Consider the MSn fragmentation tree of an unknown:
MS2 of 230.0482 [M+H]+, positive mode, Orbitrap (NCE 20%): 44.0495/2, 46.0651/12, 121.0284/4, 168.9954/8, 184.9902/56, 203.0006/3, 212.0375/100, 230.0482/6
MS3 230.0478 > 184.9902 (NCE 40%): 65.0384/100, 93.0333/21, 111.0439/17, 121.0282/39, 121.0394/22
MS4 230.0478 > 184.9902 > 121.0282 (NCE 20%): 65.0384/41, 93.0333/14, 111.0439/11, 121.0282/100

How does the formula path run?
C9H12NO4S+ -(C2H7N)-> C7H5O4S+ -(O2S)-> C7H5O2+
Formula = C9H11NO4S
Smiles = CN(C)S(=O)(=O)c1ccccc1C(=O)O
Name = 2-(dimethylsulfamoyl)benzoic acid
